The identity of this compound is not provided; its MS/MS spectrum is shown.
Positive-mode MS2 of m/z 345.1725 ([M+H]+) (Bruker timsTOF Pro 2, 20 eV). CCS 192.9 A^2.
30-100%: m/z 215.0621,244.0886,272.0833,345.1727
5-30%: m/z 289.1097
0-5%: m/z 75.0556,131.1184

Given [M+H]+, one obtains M = 345.1725 - 1.0073 = 344.1652 Da.
52 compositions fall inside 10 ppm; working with C18H21FN4O2 (+1.1 ppm; RDBE 10).
Assign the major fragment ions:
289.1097 C14H14FN4O2+, loss of butene (C4H8)
272.0833 C14H11FN3O2+, loss of C4H11N
244.0886 C13H11FN3O+, loss of C5H11NO
215.0621 C12H8FN2O+, loss of C6H14N2O
131.1184 C6H15N2O+, loss of C12H7FN2O
75.0556 C2H7N2O+, loss of C16H15FN2O
Fragment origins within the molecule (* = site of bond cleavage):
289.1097 *NC(=O)CNC(=O)c1cccnc1Nc1cccc(F)c1
272.0833 *C(=O)CNC(=O)c1cccnc1Nc1cccc(F)c1
244.0886 *CNC(=O)c1cccnc1Nc1cccc(F)c1
215.0621 *C(=O)c1cccnc1Nc1cccc(F)c1
This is N-tert-butyl-2-({2-[(3-fluorophenyl)amino]pyridin-3-yl}formamido)acetamide (C18H21FN4O2): CC(C)(C)NC(=O)CNC(=O)c1cccnc1Nc1cccc(F)c1
